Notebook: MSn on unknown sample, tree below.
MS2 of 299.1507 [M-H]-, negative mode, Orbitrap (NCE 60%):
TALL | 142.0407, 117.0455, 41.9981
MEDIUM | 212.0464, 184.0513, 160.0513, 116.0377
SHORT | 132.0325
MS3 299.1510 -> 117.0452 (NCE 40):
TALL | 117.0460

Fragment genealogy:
C16H19N4O2- -(C9H14N2O2)-> C7H5N2-
- what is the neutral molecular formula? C16H20N4O2
- 2D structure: CC(C)CC1C(=O)NCCN1C(=O)c1cc2cnccc2[nH]1
